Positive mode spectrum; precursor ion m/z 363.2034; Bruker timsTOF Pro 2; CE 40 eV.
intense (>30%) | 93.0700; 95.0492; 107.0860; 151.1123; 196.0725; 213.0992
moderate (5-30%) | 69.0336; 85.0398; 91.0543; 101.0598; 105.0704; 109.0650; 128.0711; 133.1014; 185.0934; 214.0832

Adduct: [M+H]+
Formula: C18H26N4O4
Smiles: COC1COCC1n1cc(C(=O)NC23CC4CC(CC(O)(C4)C2)C3)nn1
